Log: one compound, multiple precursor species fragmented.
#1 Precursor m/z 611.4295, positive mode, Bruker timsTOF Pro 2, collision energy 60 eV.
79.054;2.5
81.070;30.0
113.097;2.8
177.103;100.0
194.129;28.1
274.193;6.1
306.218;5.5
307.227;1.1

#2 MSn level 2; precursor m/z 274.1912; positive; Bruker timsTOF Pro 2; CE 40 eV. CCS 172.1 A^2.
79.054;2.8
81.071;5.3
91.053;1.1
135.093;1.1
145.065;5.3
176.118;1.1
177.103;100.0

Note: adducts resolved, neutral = 305.2111 from 611.4295 as [2M+H]+; 305.2101 from 274.1912 as [M+H-CH3OH]+.
Which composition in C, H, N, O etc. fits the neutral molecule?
C17H27N3O2
Q: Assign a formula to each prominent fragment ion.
from the [2M+H]+ precursor, 306.218 C17H28N3O2+, 274.193 C16H24N3O+, 194.129 C10H16N3O+, 177.103 C10H13N2O+, 81.070 C6H9+
Give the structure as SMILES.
COC1CCC(NC(=O)c2cc(C3CCCCC3)n[nH]2)CC1
Compound:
3-cyclohexyl-N-(4-methoxycyclohexyl)-1H-pyrazole-5-carboxamide
